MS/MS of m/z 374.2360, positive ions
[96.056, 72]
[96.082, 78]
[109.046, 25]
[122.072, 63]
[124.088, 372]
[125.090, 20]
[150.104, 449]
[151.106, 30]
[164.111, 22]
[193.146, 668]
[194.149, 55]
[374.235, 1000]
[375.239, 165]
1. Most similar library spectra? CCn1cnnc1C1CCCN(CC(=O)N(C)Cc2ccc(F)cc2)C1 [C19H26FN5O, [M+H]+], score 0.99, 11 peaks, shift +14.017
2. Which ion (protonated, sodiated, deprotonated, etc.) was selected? [M+H]+
3. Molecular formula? C20H28FN5O
4. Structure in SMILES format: CCN(Cc1cccc(F)c1)C(=O)CN1CCCC(c2nncn2CC)C1
5. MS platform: Bruker timsTOF Pro 2
6. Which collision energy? 20/40/60 eV combined
7. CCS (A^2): 193.0
